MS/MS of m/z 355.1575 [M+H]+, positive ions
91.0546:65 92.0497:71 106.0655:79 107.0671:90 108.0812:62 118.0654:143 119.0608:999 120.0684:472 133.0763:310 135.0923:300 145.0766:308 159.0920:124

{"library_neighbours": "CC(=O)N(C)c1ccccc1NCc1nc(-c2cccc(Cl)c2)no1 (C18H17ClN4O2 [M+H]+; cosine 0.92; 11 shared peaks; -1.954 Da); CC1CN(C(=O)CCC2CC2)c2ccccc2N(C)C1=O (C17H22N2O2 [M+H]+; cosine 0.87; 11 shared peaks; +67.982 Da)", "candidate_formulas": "C18H26O5S (+0.4 ppm), C17H24FN2O3P (-1.8 ppm), C19H19FN4O2 (+2.9 ppm), C14H17F3N8 (-7.4 ppm), C14H28ClN2O4P (+7.6 ppm); 66 CHNOPSFCl formulas within 10 ppm", "formula": "C19H19FN4O2", "fragments": "159.0920 C10H11N2+; 133.0763 C8H9N2+; 120.0684 C7H8N2+; 119.0608 C7H7N2+; 118.0654 C8H8N+", "smiles": "N(C)(C(C)=O)c1ccccc1NCc1nc(-c2ccc(F)c(C)c2)no1", "name": "N-[2-({[3-(4-fluoro-3-methylphenyl)-1,2,4-oxadiazol-5-yl]methyl}amino)phenyl]-N-methylacetamide", "instrument": "Bruker timsTOF Pro 2", "collision_energy": "60 eV", "ccs": "180.3"}
